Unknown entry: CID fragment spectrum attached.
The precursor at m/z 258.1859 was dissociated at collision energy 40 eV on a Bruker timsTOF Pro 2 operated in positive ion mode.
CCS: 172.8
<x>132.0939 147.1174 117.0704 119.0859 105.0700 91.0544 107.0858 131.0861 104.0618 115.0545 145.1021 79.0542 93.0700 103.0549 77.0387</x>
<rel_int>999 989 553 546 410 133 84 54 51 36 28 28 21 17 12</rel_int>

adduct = [M+H-CH3OH]+
formula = C18H27NO2
smiles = COC1(CC(=O)NCc2ccc(C(C)(C)C)cc2)CCC1
